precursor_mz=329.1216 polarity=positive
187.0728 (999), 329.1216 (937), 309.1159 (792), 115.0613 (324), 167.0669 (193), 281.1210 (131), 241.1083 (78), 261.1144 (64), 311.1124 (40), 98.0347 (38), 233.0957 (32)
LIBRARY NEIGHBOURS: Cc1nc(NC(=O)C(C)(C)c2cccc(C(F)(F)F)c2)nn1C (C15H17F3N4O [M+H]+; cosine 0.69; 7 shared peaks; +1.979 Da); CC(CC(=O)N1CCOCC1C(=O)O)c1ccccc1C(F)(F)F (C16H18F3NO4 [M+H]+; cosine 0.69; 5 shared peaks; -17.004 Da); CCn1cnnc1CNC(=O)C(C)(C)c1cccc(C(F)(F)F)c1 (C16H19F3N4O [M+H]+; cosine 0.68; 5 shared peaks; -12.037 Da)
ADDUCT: [M+H]+
FORMULA: C14H15F3N4O2
PRECURSOR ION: C14H16F3N4O2+
NEUTRAL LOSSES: FH (hydrogen fluoride) to 309.1159
SMILES: CC(C)(C(=O)NCc1n[nH]c(=O)[nH]1)c1cccc(C(F)(F)F)c1
NAME: 2-methyl-N-[(5-oxo-4,5-dihydro-1H-1,2,4-triazol-3-yl)methyl]-2-[3-(trifluoromethyl)phenyl]propanamide
INSTRUMENT: Orbitrap ID-X
COLLISION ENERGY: 15% (normalized)
